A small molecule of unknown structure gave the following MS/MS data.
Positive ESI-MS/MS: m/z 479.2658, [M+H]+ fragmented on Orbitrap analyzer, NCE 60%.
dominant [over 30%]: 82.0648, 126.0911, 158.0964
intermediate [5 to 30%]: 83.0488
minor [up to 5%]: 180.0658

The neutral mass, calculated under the [M+H]+ assumption, is 479.2658 - 1.0073 = 478.2585 Da.
5 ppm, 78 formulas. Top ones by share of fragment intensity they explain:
C20H34N10O2S -0.4 ppm, 100%
C27H34N4O4 +1.1 ppm, 100%
C24H35FN4O5 -1.3 ppm, 100%
C17H32F2N10O4 +1.9 ppm, 100%
Candidate C27H34N4O4 preferred (+1.1 ppm, RDBE 13); candidates such as C20H34N10O2S achieve the same coverage only with more heteroatom kinds.
So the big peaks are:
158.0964 C11H12N+, loss of C16H23N3O4
126.0911 C7H12NO+, loss of C20H23N3O3
83.0488 C5H7O+, loss of C22H28N4O3
82.0648 C5H8N+, loss of C22H27N3O4
The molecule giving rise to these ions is COC(=O)c1c(C)[nH]c(C(=O)N2CCC(CC(=O)NCCc3c[nH]c4ccc(C)cc34)CC2)c1C (C27H34N4O4).
